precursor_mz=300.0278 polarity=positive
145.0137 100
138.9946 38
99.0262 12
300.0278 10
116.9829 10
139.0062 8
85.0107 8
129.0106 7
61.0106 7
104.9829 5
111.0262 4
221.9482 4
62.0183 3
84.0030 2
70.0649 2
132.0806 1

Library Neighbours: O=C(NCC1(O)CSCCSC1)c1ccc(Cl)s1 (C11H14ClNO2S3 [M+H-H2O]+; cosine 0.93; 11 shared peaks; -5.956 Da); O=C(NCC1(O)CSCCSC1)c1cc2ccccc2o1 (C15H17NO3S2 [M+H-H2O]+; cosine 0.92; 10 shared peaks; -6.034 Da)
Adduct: [M+H-H2O]+
Neutral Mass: 317.0311
Formula: C13H16ClNO2S2
Precursor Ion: C13H15ClNOS2+
Fragments: 145.0137 C6H9S2+, 138.9946 C7H4ClO+, 116.9829 C4H5S2+, 99.0262 C5H7S+, 85.0107 C4H5S+
Smiles: O=C(NCC1(O)CSCCSC1)c1cccc(Cl)c1
Name: 3-Chloro-N-[(6-hydroxy-1,4-dithiepan-6-yl)methyl]benzamide
Instrument: Orbitrap ID-X
Collision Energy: NCE 20/30/60 merged
